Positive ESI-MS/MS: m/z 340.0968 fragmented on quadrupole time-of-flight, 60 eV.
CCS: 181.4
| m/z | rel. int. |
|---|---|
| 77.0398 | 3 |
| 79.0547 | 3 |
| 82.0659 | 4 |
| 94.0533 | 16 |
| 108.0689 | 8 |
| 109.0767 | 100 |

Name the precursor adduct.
[M+H]+
What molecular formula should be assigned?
C14H17N3O5S
What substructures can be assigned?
carboxylic acid; methoxy; sulfonamide; benzene ring; pyrazole
Proposed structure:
CCc1cc(CNS(=O)(=O)c2ccc(C(=O)O)c(OC)c2)[nH]n1
